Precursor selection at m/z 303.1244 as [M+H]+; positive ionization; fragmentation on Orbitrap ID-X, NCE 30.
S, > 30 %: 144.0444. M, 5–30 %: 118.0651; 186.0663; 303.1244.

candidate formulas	C12H19ClF4N2 (-0.5 ppm), C18H14N4O (+1.2 ppm), C18H22S2 (+2.8 ppm); 23 CHNOPSFCl formulas within 5 ppm
formula	C18H14N4O
fragments	186.0663 C10H8N3O+, 144.0444 C9H6NO+, 118.0651 C8H8N+
groups	amide, benzene ring, indole, pyrazole
smiles	O=C(Nc1cn[nH]c1-c1ccccc1)c1ccc2[nH]ccc2c1
